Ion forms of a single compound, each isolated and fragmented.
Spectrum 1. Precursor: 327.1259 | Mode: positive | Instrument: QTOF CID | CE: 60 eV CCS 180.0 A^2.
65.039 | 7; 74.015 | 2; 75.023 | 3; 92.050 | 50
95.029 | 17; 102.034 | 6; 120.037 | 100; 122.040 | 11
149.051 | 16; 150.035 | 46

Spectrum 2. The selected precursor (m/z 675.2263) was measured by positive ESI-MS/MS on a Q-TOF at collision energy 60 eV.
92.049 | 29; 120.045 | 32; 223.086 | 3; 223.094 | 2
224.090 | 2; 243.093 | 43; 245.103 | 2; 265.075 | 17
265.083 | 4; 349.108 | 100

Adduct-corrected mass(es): 326.1186 from 327.1259 as [M+H]+; 326.1185 from 675.2263 as [2M+Na]+.
What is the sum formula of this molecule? C17H15FN4O2. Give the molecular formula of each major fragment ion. from the [2M+Na]+ precursor, 349.108 C17H15FN4NaO2+; 243.093 C14H12FN2O+; 120.045 C7H6NO+; 92.049 C6H6N+. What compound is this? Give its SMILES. Cc1cccc(C(=O)NC(c2noc(C)n2)c2ccccc2F)n1. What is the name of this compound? N-[(2-fluorophenyl)(5-methyl-1,2,4-oxadiazol-3-yl)methyl]-6-methylpyridine-2-carboxamide.
